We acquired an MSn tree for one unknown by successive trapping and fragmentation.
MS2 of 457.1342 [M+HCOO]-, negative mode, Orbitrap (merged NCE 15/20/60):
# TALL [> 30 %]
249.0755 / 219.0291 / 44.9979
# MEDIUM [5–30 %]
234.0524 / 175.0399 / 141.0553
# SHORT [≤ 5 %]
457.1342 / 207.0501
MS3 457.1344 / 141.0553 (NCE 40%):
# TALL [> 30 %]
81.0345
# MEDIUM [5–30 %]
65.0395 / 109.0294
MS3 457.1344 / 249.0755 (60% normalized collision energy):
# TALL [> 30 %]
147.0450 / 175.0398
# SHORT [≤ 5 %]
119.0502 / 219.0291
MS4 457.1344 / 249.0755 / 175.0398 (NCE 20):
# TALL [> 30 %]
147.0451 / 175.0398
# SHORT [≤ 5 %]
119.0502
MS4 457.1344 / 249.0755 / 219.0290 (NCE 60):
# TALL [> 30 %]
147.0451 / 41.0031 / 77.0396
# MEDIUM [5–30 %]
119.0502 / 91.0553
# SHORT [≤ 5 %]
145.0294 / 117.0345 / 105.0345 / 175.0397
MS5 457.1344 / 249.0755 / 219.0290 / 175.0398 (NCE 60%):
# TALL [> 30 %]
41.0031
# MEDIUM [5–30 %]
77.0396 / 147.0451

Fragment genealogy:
C20H25O12-, minus C7H12O7 gives C13H13O5-, minus C2H6 gives C11H7O5-, minus CO2 gives C10H7O3-
1. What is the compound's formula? C19H24O10
2. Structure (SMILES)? COc1cc(C)c2c(OC)c(C)c(=O)oc2c1OC1OC(CO)C(O)C(O)C1O
